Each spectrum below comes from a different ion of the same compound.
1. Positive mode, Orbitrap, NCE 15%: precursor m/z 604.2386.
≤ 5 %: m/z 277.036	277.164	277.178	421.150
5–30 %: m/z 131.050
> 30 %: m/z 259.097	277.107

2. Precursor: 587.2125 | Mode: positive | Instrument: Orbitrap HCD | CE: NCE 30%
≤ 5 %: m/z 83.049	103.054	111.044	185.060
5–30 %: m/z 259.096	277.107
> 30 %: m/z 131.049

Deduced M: 586.2048 from 604.2386 as [M+NH4]+, 586.2052 from 587.2125 as [M+H]+.
Formula	C30H34O12
Fragments	from the [M+H]+ precursor, 277.107 C15H17O5+, 259.096 C15H15O4+, 131.049 C9H7O+
Smiles	CC1OC(OCC2OC(OC(=O)C=Cc3ccccc3)C(O)C(O)C2O)C(OC(=O)C=Cc2ccccc2)C(O)C1O
